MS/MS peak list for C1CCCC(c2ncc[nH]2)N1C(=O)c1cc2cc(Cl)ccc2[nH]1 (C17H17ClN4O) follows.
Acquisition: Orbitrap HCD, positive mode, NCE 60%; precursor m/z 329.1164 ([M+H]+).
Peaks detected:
> 30 %: 69.045 [C3H5N2+] 84.081 [C5H10N+] 135.092 [C8H11N2+] 178.006 [C9H5ClNO+]
5–30 %: 81.045 [C4H5N2+] 83.060 [C4H7N2+] 84.044 [C4H6NO+] 107.060 [C6H7N2+] 123.000 150.011 [C8H5ClN+] 151.039 168.021
